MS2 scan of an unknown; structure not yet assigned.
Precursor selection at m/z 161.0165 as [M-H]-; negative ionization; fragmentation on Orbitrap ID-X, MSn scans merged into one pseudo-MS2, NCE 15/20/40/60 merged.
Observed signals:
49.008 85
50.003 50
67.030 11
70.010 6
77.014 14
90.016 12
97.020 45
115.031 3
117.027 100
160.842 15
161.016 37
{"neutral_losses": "CO2 (carbon dioxide) to 117.027", "formula": "C5H4F2N2O2", "smiles": "O=C(O)c1cnn(C(F)F)c1", "name": "1-(difluoromethyl)-1H-pyrazole-4-carboxylic acid"}
